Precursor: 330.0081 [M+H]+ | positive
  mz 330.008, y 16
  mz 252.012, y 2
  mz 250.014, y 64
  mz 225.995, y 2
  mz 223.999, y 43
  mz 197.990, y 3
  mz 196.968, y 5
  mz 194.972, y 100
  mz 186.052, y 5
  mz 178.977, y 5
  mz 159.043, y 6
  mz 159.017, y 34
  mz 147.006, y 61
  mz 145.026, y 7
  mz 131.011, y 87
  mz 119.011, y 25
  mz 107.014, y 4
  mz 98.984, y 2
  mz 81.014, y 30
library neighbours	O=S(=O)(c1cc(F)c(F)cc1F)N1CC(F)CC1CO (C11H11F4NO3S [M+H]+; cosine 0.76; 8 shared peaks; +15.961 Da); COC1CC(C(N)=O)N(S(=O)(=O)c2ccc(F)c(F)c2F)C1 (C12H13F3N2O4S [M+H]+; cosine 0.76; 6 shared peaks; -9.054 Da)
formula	C10H10F3NO4S2
precursor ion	C10H11F3NO4S2+
fragments	250.014 C9H7F3NO2S+; 223.999 C7H5F3NO2S+; 197.990 C4H8NO4S2+; 194.972 C6H2F3O2S+; 178.977 C6H2F3OS+; 131.011 C6H2F3+
smiles	CS(=O)(=O)C1CN(S(=O)(=O)c2ccc(F)c(F)c2F)C1
instrument	Bruker timsTOF Pro 2
collision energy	20/40/60 eV combined
ccs	160.7
